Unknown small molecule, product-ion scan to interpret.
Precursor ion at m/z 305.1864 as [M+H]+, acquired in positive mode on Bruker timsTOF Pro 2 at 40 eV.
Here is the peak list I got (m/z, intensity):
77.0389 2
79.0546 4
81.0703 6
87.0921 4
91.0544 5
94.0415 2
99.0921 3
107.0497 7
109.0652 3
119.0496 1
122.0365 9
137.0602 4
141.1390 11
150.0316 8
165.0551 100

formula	C17H24N2O3
rdbe	7
groups	amide; phenol; methoxy; tertiary amine; benzene ring; piperazine
smiles	COc1cc(C)cc(C(=O)N2CCN(CC3CC3)CC2)c1O
